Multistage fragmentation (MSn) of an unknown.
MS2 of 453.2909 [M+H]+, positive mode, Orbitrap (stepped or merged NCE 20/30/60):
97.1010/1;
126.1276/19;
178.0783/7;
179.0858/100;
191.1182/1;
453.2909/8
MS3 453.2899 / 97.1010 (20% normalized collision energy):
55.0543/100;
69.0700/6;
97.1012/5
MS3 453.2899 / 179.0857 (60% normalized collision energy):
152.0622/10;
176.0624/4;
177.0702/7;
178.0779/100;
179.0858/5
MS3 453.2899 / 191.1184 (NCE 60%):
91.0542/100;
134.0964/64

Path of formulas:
C31H37N2O+, minus C24H24N2O gives C7H13+
C31H37N2O+, minus C17H26N2O gives C14H11+
C31H37N2O+, minus C20H22 gives C11H15N2O+
Assigned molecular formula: C31H36N2O
Translate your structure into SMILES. Cc1cc(C)c(NC(=O)N(Cc2ccc3c(c2)Cc2ccccc2-3)C2CCCCCC2)c(C)c1
